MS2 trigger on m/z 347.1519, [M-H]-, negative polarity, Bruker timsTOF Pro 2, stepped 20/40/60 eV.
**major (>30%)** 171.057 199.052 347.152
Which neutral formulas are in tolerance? C20H20N4O2 (+1.6 ppm), C15H20F4N4O (+5.3 ppm), C15H28F4S2 (+6.7 ppm), C11H27F2N4O2PS (+9.0 ppm); 63 CHNOPSFCl formulas within 10 ppm. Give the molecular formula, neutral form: C20H20N4O2. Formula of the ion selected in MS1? C20H19N4O2-. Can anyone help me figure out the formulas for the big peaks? 199.052 C11H7N2O2-; 171.057 C10H7N2O-. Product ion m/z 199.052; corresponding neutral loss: C9H12N2. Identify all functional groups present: amide; benzene ring; pyridine; pyrrolidine; pyrimidine. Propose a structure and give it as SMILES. O=C(CCc1nc2ccccc2c(=O)[nH]1)N1CCCC1c1ccncc1.
